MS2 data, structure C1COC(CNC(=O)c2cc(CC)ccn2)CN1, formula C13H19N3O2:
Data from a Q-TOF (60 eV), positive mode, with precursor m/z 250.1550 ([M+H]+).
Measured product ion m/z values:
124.0765 [6]
120.0814 [2]
106.0658 [100] C7H8N+
93.0580 [2] C6H7N+
82.0651 [2] C5H8N+
79.0548 [37]
77.0392 [63] C6H5+
